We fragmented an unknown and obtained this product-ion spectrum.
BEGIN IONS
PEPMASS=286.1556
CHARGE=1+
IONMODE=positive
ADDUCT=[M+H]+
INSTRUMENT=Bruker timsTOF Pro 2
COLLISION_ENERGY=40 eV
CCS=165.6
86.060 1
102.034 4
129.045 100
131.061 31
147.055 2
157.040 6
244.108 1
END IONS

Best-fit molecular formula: C16H19N3O2
Putative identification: 8-[(3R)-3-(propan-2-yloxy)pyrrolidine-1-carbonyl]-1,7-naphthyridine
What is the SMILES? CC(C)OC1CCN(C(=O)c2nccc3cccnc23)C1
